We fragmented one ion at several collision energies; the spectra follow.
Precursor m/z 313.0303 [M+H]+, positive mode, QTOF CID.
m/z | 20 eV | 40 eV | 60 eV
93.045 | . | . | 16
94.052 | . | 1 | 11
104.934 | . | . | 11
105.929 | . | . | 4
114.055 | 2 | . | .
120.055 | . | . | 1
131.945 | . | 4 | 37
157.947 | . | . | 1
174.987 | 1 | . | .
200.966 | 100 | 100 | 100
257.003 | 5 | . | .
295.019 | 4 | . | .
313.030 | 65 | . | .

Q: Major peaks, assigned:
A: 200.966 C6H6BrN2O+; 94.052 C5H6N2+; 93.045 C5H5N2+
Q: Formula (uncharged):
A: C11H13BrN4O2
Q: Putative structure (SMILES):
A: CCc1cnc(NC(=O)c2nn(C)c(C)c2Br)o1
